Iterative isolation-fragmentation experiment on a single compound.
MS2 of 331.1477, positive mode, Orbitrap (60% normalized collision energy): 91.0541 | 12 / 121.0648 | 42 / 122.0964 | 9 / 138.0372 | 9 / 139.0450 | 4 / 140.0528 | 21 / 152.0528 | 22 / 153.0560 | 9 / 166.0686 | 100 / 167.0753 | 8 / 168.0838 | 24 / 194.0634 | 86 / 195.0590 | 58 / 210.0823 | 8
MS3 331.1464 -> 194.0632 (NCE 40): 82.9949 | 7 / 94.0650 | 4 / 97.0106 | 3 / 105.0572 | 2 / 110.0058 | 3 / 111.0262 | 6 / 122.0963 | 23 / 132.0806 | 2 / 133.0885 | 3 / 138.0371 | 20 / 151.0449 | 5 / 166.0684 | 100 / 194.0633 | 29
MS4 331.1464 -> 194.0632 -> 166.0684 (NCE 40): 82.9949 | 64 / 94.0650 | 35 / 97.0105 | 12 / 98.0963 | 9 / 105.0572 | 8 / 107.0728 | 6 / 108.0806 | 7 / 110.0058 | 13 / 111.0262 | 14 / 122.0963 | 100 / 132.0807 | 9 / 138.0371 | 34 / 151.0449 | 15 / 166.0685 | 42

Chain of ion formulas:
C18H23N2O2S+ -(C8H11NO)-> C10H12NOS+ -(CO)-> C9H12NS+
{"adduct": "[M+H]+", "formula": "C18H22N2O2S", "smiles": "CCN1CCCc2cc(C(=O)NCc3cccc(OC)c3)sc21", "name": "7-ETHYL-N-[(3-METHOXYPHENYL)METHYL]-4H,5H,6H,7H-THIENO[2,3-B]PYRIDINE-2-CARBOXAMIDE"}
